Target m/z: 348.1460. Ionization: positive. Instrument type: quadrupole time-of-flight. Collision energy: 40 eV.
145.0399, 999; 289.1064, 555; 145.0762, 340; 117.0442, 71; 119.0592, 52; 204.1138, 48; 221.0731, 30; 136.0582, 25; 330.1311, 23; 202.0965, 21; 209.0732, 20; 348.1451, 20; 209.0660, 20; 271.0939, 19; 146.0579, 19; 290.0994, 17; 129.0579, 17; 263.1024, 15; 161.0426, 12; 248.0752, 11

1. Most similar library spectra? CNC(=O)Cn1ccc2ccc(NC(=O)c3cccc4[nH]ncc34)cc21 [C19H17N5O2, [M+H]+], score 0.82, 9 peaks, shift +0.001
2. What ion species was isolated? [M+H]+
3. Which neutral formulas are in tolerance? C19H17N5O2 (+1.4 ppm), C10H23ClFN5O5 (+4.5 ppm), C13H28Cl2FN3S (+6.4 ppm), C12H26FNO7S (-7.7 ppm), C8H23ClFN9OS (-9.1 ppm); 63 CHNOPSFCl formulas within 10 ppm
4. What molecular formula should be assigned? C19H17N5O2
5. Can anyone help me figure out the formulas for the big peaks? 289.1064 C17H13N4O+; 145.0762 C9H9N2+; 145.0399 C8H5N2O+
6. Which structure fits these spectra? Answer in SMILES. CNC(=O)Cn1ccc2ccc(NC(=O)c3ccc4[nH]cnc4c3)cc21
